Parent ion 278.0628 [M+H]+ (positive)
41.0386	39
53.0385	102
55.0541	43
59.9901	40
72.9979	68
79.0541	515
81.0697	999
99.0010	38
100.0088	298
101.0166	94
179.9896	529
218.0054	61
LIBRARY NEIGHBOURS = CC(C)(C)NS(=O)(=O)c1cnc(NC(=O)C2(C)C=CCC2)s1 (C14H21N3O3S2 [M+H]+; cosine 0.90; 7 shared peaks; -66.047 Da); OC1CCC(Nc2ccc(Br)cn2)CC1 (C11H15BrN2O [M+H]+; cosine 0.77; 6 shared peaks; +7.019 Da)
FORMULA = C9H15N3O3S2
FRAGMENTS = 179.9896 C3H6N3O2S2+, 81.0697 C6H9+, 79.0541 C6H7+
SMILES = C1CCC(Nc2ncc(S(N)(=O)=O)s2)CC1O
INSTRUMENT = Orbitrap ID-X
COLLISION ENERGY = NCE 60%
